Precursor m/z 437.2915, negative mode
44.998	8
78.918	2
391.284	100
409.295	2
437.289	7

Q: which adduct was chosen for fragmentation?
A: [M+HCOO]-
Q: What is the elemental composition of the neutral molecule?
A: C24H40O4
Q: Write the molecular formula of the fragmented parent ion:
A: C25H41O6-
Q: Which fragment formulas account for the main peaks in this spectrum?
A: 391.284 C24H39O4-, 44.998 CHO2-
Q: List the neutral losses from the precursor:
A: CH2O2 (formic acid from the adduct) to 391.284
Q: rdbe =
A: 5
Q: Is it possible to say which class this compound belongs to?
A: Bile acids, alcohols and derivatives
Q: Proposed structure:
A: CC(CCC(=O)O)C1CCC2C3C(O)CC4CC(O)CCC4(C)C3CCC12C
Q: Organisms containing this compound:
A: Homo sapiens
Q: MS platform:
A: Orbitrap ID-X
Q: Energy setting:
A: merged NCE 15/20/60
